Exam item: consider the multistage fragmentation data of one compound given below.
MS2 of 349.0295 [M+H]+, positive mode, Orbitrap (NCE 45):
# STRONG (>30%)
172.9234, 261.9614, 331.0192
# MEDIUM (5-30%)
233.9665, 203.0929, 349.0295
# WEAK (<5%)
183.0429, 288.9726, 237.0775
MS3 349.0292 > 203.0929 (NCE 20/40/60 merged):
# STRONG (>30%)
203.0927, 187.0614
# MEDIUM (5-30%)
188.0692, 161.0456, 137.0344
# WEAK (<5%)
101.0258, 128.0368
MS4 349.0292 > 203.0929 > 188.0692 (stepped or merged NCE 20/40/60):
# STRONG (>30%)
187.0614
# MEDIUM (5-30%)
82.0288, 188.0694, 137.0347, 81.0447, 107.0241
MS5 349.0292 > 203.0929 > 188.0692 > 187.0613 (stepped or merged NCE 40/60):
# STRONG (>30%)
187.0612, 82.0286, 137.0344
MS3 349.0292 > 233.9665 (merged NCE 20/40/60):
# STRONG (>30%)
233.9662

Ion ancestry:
C14H14BrN4O2+ -(C4H3BrO)-> C10H11N4O+ -(CH3)-> C9H8N4O+ -(H)-> C9H7N4O+
Chemical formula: C14H13BrN4O2
Inferred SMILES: CC(C)c1nc2c(NC(=O)c3ccc(Br)o3)cccn2n1
Best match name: 5-BROMO-N-[2-(PROPAN-2-YL)-[1,2,4]TRIAZOLO[1,5-A]PYRIDIN-8-YL]FURAN-2-CARBOXAMIDE
